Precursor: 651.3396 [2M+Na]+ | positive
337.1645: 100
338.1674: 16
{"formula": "C17H22N4O2", "fragments": "337.1645 C17H22N4NaO2+", "instrument": "Bruker timsTOF Pro 2", "collision_energy": "20 eV", "ccs": "263.4"}
